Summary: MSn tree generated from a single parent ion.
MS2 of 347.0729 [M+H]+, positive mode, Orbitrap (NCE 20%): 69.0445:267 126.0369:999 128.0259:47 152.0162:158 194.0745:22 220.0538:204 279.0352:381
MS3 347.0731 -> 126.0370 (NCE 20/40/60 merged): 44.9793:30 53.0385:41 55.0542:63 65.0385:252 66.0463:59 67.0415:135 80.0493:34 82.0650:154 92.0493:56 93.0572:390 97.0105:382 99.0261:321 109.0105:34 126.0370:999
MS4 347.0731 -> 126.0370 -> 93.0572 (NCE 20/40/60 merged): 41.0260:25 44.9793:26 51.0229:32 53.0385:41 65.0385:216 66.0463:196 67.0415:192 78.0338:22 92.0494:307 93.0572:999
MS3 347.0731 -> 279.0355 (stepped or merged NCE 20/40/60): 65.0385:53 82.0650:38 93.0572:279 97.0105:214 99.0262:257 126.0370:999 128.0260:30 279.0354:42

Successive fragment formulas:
C16H16ClN4OS+ -(C10H8ClN3O)-> C6H8NS+ -(HS)-> C6H7N+
C16H16ClN4OS+ -(C3H4N2)-> C13H12ClN2OS+
Formula: C16H15ClN4OS
Smiles: Clc1ccccc1NC(=O)NCC(c1ccsc1)n1cccn1
